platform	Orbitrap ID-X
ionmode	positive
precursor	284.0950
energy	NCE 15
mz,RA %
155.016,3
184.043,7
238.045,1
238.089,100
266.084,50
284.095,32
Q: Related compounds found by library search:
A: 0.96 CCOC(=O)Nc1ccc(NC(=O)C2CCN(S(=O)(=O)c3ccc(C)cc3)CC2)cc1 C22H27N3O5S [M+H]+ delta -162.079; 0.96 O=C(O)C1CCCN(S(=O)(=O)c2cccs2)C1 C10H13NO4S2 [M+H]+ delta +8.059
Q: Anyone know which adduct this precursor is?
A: [M+H]+
Q: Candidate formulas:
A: C13H17NO4S (-0.4 ppm), C6H12ClF2N9 (+1.8 ppm), C14H18FNS2 (+4.4 ppm); 13 CHNOPSFCl formulas within 5 ppm
Q: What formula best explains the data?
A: C13H17NO4S
Q: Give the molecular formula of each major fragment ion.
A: 266.084 C13H16NO3S+, 238.089 C12H16NO2S+, 184.043 C8H10NO2S+
Q: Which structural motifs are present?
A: carboxylic acid, sulfonamide, benzene ring, piperidine
Q: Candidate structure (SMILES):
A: N1(S(=O)(=O)c2ccc(C)cc2)CCCC(C(=O)O)C1
